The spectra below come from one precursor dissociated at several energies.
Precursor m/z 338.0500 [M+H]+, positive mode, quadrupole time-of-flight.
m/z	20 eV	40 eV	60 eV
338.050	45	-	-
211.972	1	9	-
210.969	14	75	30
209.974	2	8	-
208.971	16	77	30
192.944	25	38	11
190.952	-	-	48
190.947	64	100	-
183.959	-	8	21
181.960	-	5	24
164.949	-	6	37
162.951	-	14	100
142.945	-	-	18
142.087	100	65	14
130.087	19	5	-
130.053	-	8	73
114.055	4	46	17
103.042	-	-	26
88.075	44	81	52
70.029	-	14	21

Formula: C14H16BrN3O2
Name: 5-bromo-2-{[3-(morpholin-4-yl)-3-oxopropyl]amino}benzonitrile
Smiles: N#Cc1cc(Br)ccc1NCCC(=O)N1CCOCC1
